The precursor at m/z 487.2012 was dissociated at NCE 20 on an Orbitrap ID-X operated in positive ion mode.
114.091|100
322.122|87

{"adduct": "[M+H]+", "neutral_mass": "486.1937", "formula": "C24H30N4O5S", "fragments": "322.122 C15H20N3O3S+, 114.091 C6H12NO+", "groups": "ester, amide, tertiary amine, thioether, benzene ring, morpholine, pyrimidine", "smiles": "CCOC(=O)c1ccccc1NC(=O)CSc1nc(=O)n(CCN2CCOCC2)c2c1CCC2"}
